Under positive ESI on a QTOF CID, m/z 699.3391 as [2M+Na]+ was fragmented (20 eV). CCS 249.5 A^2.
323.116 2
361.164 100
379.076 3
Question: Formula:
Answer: C19H22N4O2
Question: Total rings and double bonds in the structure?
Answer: 11
